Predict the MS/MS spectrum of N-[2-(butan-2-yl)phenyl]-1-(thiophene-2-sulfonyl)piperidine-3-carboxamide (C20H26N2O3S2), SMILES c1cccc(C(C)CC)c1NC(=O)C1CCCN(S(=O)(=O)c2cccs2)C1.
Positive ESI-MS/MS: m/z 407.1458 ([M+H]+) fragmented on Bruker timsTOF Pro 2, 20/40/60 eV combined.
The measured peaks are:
146.958:100 230.031:69 258.026:49 407.147:42 175.984:25 150.128:17 98.990:17 178.069:13
CCS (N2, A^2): 189.3
